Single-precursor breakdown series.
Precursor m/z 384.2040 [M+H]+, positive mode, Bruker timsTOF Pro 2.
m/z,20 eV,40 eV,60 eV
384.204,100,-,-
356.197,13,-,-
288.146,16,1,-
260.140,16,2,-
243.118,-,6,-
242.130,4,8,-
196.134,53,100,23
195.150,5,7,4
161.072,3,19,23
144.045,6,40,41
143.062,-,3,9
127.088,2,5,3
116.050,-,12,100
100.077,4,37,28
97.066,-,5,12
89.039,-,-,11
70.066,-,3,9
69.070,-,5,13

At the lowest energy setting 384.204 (C20H26N5O3+) is the base peak; at the highest, 116.050 (C8H6N+) is.
Q: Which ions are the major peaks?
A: 288.146 C14H18N5O2+; 196.134 C11H18NO2+; 161.072 C9H9N2O+; 144.045 C9H6NO+; 116.050 C8H6N+; 100.077 C5H10NO+; 97.066 C6H9O+; 89.039 C7H5+
Q: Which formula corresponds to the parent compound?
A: C20H25N5O3
Q: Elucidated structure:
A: C=C(C)CCC(=O)N1CCOCC1CNC(=O)c1ccccc1-n1ccnn1
